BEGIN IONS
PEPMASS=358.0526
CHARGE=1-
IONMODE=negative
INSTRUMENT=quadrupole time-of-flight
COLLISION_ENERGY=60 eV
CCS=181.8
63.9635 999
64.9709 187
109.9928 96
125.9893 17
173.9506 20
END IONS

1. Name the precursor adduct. [M-H]-
2. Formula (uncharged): C15H18ClNO5S
3. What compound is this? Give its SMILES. O=C(O)c1cc(Cl)cc(S(=O)(=O)N(CC2CCOC2)C2CC2)c1
4. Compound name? 3-chloro-5-{cyclopropyl[(oxolan-3-yl)methyl]sulfamoyl}benzoic acid
